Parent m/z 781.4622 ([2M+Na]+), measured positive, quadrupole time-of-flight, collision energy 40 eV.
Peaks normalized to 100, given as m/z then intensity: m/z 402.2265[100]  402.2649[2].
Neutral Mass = 379.2372
Formula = C22H29N5O
Fragments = 402.2265 C22H29N5NaO+
